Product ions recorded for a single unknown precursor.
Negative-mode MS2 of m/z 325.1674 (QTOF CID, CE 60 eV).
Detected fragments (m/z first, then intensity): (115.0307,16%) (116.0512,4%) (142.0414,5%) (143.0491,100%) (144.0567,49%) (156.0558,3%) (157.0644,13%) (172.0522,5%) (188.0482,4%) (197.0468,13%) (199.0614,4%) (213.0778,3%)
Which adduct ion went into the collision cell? [M-H]-. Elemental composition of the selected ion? C18H21N4O2-. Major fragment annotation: 197.0468 C10H5N4O-; 172.0522 C9H6N3O-; 144.0567 C8H6N3-; 143.0491 C10H7O-; 142.0414 C8H4N3-. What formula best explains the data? C18H22N4O2. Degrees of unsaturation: 10. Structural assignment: O=C(c1cccc(-c2ncn[nH]2)c1)N1CCOC2(CCCCC2)C1.
